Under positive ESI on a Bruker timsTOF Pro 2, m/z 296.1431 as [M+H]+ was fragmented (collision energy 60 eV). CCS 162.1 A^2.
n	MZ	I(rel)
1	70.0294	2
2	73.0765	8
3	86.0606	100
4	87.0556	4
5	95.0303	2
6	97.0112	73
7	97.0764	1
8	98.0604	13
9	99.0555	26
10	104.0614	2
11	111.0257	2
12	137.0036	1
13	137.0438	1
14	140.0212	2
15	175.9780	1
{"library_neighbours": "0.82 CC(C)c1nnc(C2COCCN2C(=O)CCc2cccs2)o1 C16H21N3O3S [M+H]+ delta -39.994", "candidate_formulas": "C14H21N3O2S (+1.3 ppm), C11H19F6NO (-4.3 ppm), C11H20ClF2N5 (-5.8 ppm); 23 CHNOPSFCl formulas within 10 ppm", "formula": "C14H21N3O2S", "smiles": "CC(CNC(=O)N1CCNC(=O)CC1)Cc1cccs1"}
